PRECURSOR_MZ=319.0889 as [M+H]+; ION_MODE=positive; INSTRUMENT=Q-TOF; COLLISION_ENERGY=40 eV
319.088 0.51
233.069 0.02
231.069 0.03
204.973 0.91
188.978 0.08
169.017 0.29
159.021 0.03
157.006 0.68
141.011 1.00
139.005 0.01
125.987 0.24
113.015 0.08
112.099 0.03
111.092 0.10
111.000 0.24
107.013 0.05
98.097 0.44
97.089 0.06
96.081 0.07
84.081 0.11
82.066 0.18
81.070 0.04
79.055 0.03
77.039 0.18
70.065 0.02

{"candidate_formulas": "C13H19ClN2O3S (+3.6 ppm), C12H21Cl2FO4 (+4.8 ppm), C11H21ClFO5P (+5.4 ppm); 80 CHNOPSFCl formulas within 10 ppm", "formula": "C13H19ClN2O3S", "fragments": "204.973 C7H6ClO3S+; 141.011 C7H6ClO+; 125.987 C6H3ClO+; 111.000 C6H4Cl+; 98.097 C6H12N+; 84.081 C5H10N+; 82.066 C5H8N+; 77.039 C6H5+", "smiles": "COc1ccc(S(=O)(=O)NCC2CCCNC2)cc1Cl"}
